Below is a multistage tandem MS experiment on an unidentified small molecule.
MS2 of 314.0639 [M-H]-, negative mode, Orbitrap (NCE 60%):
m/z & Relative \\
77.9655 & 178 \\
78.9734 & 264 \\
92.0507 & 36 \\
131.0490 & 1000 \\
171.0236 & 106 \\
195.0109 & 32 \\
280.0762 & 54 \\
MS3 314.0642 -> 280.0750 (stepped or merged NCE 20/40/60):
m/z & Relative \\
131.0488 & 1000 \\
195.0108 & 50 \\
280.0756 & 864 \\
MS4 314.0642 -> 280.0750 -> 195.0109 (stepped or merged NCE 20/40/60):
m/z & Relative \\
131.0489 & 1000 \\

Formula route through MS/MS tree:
C12H16N3O3S2- -(H2S)-> C12H14N3O3S-
Question: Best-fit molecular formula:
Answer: C12H17N3O3S2
Question: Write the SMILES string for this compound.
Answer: NS(=O)(=O)c1ccc(NC(=S)NCC2CCCO2)cc1
